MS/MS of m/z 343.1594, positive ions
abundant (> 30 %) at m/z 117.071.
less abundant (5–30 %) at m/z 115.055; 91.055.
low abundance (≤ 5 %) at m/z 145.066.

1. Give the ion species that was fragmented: [M+H]+
2. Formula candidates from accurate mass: C13H25F2N2O4P (+0.4 ppm), C19H28Cl2O (+1.2 ppm), C18H22N4OS (+2.0 ppm), C17H24ClFN2O2 (+3.2 ppm), C17H26O5S (+5.9 ppm); 54 CHNOPSFCl formulas within 10 ppm
3. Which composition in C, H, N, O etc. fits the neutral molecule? C18H22N4OS
4. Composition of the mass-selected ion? C18H23N4OS+
5. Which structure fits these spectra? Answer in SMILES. Cc1nsc(NC2CCCN(C(=O)C3(c4ccccc4)CC3)C2)n1
6. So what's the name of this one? N-(3-methyl-1,2,4-thiadiazol-5-yl)-1-(1-phenylcyclopropanecarbonyl)piperidin-3-amine
7. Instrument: Bruker timsTOF Pro 2
8. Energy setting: 40 eV
9. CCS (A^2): 178.8
